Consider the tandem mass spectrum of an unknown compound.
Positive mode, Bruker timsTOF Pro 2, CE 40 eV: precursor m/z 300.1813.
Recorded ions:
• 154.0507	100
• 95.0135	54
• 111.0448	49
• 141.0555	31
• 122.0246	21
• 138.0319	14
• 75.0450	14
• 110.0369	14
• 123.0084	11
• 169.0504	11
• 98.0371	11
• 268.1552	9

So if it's [M+H]+, the molecule itself is 300.1813 - 1.0073 = 299.1740 Da.
Tolerance 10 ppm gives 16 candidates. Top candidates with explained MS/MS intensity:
C15H25NO5 +2.5 ppm, 90%
C13H27F2NO2S +3.2 ppm, 56%
C13H22FN5O2 -5.8 ppm, 48%
C14H26N3O2P -7.5 ppm, 48%
best_formula=C15H25NO5 ppm_error=+2.5 rdbe=4
Identify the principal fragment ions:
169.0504 C8H9O4+, loss of C7H17NO
154.0507 C7H8NO3+, loss of C8H18O2
141.0555 C7H9O3+, loss of C8H17NO2
123.0084 C6H3O3+, loss of C9H23NO2
122.0246 C6H4NO2+, loss of C9H22O3
111.0448 C6H7O2+, loss of C9H19NO3
110.0369 C6H6O2+, loss of C9H20NO3
95.0135 C5H3O2+, loss of C10H23NO3
75.0450 C3H7O2+, loss of C12H19NO3
Cleavage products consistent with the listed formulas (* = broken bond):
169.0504 *C(=O)c1ccc(C(OC)OC)o1
141.0555 *c1ccc(C(OC)OC)o1
95.0135 *C(=O)c1ccc(*)o1
75.0450 *C(OC)OC
Verdict: 5-(dimethoxymethyl)-N-(1-hydroxy-4,4-dimethylpentan-2-yl)furan-2-carboxamide, formula C15H25NO5, SMILES COC(OC)c1ccc(C(=O)NC(CO)CC(C)(C)C)o1.
